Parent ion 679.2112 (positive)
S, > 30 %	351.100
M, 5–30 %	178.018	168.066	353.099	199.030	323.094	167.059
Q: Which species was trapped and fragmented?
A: [2M+Na]+
Q: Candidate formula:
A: C15H16N6OS
Q: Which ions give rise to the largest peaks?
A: 351.100 C15H16N6NaOS+
Q: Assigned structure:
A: Cc1ccc(C)c(-n2nnnc2SCc2nnc(C3CC3)o2)c1
Q: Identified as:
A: 5-{[(5-cyclopropyl-1,3,4-oxadiazol-2-yl)methyl]sulfanyl}-1-(2,5-dimethylphenyl)-1H-1,2,3,4-tetrazole
Q: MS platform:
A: Bruker timsTOF Pro 2
Q: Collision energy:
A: stepped 20/40/60 eV
Q: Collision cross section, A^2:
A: 258.7
